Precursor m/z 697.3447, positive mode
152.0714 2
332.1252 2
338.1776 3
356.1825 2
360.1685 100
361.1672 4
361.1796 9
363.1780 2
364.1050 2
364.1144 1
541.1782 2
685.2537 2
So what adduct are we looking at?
[2M+Na]+
Mass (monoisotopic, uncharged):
337.1790
So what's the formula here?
C20H23N3O2
Propose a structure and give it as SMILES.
Cc1cc2occ(CC(=O)N3CCCC3c3cnn(C)c3)c2cc1C
Annotated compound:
2-(5,6-dimethyl-1-benzofuran-3-yl)-1-[2-(1-methyl-1H-pyrazol-4-yl)pyrrolidin-1-yl]ethan-1-one
Instrument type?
Bruker timsTOF Pro 2
Which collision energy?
20 eV
CCS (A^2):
255.8
